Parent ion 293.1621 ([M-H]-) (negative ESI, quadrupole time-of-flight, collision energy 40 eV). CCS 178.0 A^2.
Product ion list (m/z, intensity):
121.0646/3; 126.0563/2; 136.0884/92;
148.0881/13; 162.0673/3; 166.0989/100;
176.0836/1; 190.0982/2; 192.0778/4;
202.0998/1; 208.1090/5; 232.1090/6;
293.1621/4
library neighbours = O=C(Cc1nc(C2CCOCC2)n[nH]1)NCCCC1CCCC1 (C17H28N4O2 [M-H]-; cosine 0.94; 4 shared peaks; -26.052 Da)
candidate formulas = C14H22N4O3 (+0.6 ppm), C12H27N2O4P (-5.0 ppm), C14H25ClF2N2 (+6.6 ppm), C14H22F4N2 (-8.6 ppm), C14H27FO3S (+9.8 ppm); 15 CHNOPSFCl formulas within 10 ppm
formula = C14H22N4O3
rdbe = 6
name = 2-(morpholin-3-yl)-N-[5-(oxan-4-yl)-1H-pyrazol-3-yl]acetamide
smiles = O=C(CC1COCCN1)Nc1cc(C2CCOCC2)[nH]n1
